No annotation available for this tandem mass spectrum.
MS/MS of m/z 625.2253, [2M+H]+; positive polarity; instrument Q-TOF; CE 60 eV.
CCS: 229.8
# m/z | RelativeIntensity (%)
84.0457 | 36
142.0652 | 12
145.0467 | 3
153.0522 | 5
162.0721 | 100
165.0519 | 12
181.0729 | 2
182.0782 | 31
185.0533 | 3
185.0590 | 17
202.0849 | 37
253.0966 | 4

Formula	C15H15F3N2O2
Smiles	O=C1CCC(C(=O)NC2CC2c2ccccc2C(F)(F)F)N1
Name	(2R)-5-oxo-N-{2-[2-(trifluoromethyl)phenyl]cyclopropyl}pyrrolidine-2-carboxamide
